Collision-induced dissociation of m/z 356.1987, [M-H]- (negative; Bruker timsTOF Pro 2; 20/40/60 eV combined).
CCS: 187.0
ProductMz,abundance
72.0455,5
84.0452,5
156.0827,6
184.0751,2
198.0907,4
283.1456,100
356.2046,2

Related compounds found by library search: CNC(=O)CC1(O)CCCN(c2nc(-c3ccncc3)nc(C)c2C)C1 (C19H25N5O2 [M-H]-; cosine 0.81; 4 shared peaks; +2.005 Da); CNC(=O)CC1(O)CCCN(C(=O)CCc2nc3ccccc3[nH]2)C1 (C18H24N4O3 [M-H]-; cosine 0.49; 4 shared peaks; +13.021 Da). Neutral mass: 357.2052. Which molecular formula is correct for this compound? C20H27N3O3. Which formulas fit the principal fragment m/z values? 283.1456 C17H19N2O2-, 156.0827 C11H10N-, 72.0455 C3H6NO-. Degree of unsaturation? 9. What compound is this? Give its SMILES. CNC(=O)CC1(O)CCCN(C(=O)CCc2cn(C)c3ccccc23)C1.
